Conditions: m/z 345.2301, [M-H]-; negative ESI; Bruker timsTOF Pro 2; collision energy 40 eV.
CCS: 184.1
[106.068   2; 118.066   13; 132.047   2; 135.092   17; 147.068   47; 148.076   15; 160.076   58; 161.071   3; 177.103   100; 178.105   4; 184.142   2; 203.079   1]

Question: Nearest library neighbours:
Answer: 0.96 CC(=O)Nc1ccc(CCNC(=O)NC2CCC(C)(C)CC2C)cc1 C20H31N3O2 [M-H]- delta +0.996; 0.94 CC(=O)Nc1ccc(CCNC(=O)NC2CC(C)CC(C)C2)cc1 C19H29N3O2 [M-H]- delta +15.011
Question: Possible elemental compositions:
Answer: C12H30N10S (-0.5 ppm), C19H30N4O2 (+1.4 ppm), C12H27FN10O (+5.9 ppm), C17H29F3N4 (+8.5 ppm); 17 CHNOPSFCl formulas within 10 ppm
Question: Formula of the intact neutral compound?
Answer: C19H30N4O2
Question: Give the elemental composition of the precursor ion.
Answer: C19H29N4O2-
Question: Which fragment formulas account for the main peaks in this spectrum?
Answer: 177.103 C10H13N2O-, 160.076 C10H10NO-, 148.076 C9H10NO-, 135.092 C8H11N2-, 118.066 C8H8N-
Question: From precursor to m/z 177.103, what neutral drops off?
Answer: C9H16N2O
Question: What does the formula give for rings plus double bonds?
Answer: 7
Question: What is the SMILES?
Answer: CCCN1CCC(NC(=O)NCCc2ccc(NC(C)=O)cc2)CC1
